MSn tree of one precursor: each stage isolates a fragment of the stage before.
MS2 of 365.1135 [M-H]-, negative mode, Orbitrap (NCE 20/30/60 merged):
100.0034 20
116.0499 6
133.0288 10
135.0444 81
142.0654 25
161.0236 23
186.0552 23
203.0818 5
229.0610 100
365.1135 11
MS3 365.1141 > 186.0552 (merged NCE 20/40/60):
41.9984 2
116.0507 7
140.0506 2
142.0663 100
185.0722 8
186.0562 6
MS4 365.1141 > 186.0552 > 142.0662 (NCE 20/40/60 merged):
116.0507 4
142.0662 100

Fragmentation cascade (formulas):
C20H17N2O5- -(C9H9NO3)-> C11H8NO2- -(CO2)-> C10H8N-
{"formula": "C20H18N2O5", "class": "Organic acids and derivatives / Carboxylic acids and derivatives", "name": "N-Caffeoyltryptophan", "smiles": "O=C(C=Cc1ccc(O)c(O)c1)NC(Cc1c[nH]c2ccccc12)C(=O)O", "main_genus": "Coffea"}
